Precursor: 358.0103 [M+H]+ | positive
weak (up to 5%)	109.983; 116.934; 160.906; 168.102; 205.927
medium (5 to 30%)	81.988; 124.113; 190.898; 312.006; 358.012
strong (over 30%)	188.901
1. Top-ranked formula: C14H16BrNO3S
2. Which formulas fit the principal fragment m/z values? 312.006 C13H15BrNOS+, 188.901 C5H2BrOS+, 160.906 C4H2BrS+, 124.113 C8H14N+, 81.988 C4H2S+
3. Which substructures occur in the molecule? carboxylic acid, amide, pyrrolidine, thiophene, aryl bromide
4. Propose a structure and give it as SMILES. O=C(O)C1CC2CCCCC2N1C(=O)c1sccc1Br
5. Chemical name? 1-(3-bromothiophene-2-carbonyl)-octahydro-1H-indole-2-carboxylic acid
6. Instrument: Bruker timsTOF Pro 2
7. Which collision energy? stepped 20/40/60 eV
8. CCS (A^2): 165.7
